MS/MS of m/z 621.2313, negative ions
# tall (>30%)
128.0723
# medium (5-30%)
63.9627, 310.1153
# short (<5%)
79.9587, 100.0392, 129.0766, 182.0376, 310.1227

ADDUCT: [2M-H]-
FORMULA: C15H21NO4S
FRAGMENTS: 128.0723 C6H10NO2-; 100.0392 C4H6NO2-; 63.9627 O2S-
SMILES: CCc1ccc(CS(=O)(=O)N(CC(=O)O)C2CCC2)cc1
INSTRUMENT: Bruker timsTOF Pro 2
COLLISION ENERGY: 60 eV
CCS: 244.7
